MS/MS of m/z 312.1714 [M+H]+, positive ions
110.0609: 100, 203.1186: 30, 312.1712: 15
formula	C18H21N3O2
fragments	203.1186 C12H15N2O+, 110.0609 C6H8NO+
groups	tertiary amine, nitrile, benzene ring, piperidine
name	4-({1-[(3,5-dimethyl-1,2-oxazol-4-yl)methyl]piperidin-4-yl}oxy)benzonitrile
smiles	Cc1noc(C)c1CN1CCC(Oc2ccc(C#N)cc2)CC1
instrument	Bruker timsTOF Pro 2
collision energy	20 eV
ccs	185.8
